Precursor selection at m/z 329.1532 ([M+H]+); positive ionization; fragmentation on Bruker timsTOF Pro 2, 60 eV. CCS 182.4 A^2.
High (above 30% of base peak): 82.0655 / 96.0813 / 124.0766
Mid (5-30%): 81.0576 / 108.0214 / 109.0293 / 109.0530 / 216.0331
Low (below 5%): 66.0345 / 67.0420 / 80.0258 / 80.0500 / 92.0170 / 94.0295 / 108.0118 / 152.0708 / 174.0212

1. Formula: C15H24N2O4S
2. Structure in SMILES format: Cc1oc(S(=O)(=O)N(C)C)cc1C(=O)N1CC(C)(C)C1(C)C
